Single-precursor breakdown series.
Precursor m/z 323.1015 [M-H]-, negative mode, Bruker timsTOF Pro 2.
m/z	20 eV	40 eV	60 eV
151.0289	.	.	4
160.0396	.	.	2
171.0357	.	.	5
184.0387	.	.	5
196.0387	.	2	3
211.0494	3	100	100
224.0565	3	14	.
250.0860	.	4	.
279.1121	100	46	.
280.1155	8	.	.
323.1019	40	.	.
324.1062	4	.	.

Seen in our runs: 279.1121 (C15H14F3N2-) tops the low-energy scan, 211.0494 (C10H6F3N2-) tops the high-energy scan.
Q: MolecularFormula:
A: C16H15F3N2O2
Q: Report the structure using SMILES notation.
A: FC(F)(F)c1ccc2c(N3CCC(C)(C(=O)O)C3)ccnc2c1
